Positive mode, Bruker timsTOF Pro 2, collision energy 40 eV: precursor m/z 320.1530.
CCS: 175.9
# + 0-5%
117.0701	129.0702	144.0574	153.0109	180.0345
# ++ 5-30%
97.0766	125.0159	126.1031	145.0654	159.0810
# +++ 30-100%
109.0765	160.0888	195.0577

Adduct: [M+H]+
Formula: C17H22ClN3O
Groups: methoxy; secondary amine; benzene ring; pyrazole; aryl chloride
Smiles: COc1ccc(Cl)c2c1CCCC2NCc1cc(C)nn1C
